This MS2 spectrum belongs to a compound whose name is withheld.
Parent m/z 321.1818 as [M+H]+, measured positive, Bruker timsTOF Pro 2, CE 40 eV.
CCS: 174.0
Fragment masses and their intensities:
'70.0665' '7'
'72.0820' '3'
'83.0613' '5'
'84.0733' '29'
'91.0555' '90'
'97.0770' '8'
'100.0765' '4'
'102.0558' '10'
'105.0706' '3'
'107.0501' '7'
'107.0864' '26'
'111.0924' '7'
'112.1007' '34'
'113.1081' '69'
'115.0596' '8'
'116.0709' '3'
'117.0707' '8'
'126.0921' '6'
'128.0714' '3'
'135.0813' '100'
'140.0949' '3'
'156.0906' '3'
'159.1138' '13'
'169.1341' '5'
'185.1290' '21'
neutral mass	320.1736
precursor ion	C17H25N2O4+
fragments	135.0813 C9H11O+, 113.1081 C6H13N2+, 91.0555 C7H7+
formula	C17H24N2O4
rdbe	7
groups	carboxylic acid; amide; tertiary amine; benzene ring; piperazine
name	2-{4-[2-(2-methylphenoxy)propanoyl]piperazin-1-yl}propanoic acid
smiles	Cc1ccccc1OC(C)C(=O)N1CCN(C(C)C(=O)O)CC1
